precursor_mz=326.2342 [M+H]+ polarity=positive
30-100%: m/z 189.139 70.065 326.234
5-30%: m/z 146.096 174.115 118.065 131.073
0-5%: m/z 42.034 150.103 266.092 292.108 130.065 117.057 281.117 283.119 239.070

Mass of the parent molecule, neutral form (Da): 325.2266. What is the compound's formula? C19H27N5. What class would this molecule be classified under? Organoheterocyclic compounds > Diazinanes > Piperazines. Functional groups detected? tertiary amine, aniline nitrogen, benzene ring, piperazine. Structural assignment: Cc1ccccc1N1CCN(CCc2nnc3n2CCCC3)CC1. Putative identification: Dapiprazole. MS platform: Orbitrap ID-X. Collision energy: stepped or merged NCE 20/30/60.
